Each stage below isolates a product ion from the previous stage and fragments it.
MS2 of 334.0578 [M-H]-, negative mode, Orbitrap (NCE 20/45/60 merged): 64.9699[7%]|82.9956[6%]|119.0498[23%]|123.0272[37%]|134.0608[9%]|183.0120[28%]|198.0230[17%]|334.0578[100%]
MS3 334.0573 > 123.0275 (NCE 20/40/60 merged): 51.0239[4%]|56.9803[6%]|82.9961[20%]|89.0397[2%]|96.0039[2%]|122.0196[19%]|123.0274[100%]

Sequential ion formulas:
C16H16NO3S2- -(C9H9NO3S)-> C7H7S-
1. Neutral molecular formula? C16H17NO3S2
2. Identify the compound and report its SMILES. CC(=O)c1cccc(S(=O)(=O)NCC2(c3cccs3)CC2)c1
